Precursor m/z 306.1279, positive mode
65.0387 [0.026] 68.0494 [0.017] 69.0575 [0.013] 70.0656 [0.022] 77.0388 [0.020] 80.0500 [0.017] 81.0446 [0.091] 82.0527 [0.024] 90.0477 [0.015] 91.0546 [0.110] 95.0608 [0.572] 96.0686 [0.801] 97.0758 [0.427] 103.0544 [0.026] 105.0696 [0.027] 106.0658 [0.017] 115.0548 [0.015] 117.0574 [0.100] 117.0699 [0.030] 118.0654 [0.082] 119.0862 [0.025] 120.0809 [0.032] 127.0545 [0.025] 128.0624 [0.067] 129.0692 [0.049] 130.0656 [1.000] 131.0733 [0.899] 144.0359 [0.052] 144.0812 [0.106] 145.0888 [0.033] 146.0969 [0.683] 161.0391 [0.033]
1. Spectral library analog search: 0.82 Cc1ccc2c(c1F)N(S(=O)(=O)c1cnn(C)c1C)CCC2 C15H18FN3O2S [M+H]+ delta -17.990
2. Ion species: [M+H]+
3. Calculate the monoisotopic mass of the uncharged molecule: 305.1198
4. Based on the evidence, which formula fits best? C15H19N3O2S
5. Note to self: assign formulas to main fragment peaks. 146.0969 C10H12N+, 131.0733 C9H9N+, 130.0656 C9H8N+, 96.0686 C5H8N2+, 95.0608 C5H7N2+
6. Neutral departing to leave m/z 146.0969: C5H8N2O2S
7. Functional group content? aniline nitrogen, sulfonamide, benzene ring, pyrazole
8. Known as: 1-[(3,5-dimethyl-1H-pyrazol-4-yl)sulfonyl]-6-methyl-1,2,3,4-tetrahydroquinoline
9. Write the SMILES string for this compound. Cc1ccc2c(c1)CCCN2S(=O)(=O)c1c(C)n[nH]c1C
10. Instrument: Bruker timsTOF Pro 2
11. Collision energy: 60 eV
12. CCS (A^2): 170.3
